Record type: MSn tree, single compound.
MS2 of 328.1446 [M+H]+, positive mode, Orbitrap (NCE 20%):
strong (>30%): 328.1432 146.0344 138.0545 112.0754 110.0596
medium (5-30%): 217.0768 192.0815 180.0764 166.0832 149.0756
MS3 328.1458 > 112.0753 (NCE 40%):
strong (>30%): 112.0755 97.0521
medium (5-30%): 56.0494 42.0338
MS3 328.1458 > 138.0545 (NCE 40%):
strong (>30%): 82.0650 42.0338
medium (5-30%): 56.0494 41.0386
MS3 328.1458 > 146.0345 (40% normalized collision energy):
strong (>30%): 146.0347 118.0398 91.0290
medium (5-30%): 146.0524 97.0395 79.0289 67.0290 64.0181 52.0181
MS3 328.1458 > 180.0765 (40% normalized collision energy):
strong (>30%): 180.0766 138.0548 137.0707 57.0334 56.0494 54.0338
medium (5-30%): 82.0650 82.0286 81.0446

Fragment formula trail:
C18H19FN3O2+ -(C12H9FN2O)-> C6H10NO+
C18H19FN3O2+ -(C11H15FO)-> C7H4N3O+
C18H19FN3O2+ -(C10H9F)-> C8H10N3O2+
{"formula": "C18H18FN3O2", "smiles": "CCc1nc(C)c(-c2nc(C3(c4cc(F)ccc4C)CC3)no2)o1"}
